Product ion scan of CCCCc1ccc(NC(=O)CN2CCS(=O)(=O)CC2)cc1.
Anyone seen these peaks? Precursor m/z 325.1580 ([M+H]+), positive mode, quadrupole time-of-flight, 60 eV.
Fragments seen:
{"peaks": [[82.065, 0.28, "C5H8N+"], [83.072, 0.16, "C5H9N+"], [104.017, 0.10, "C3H6NOS+"], [120.012, 0.11, "C3H6NO2S+"], [148.043, 1.00, "C5H10NO2S+"], [150.038, 0.06]]}
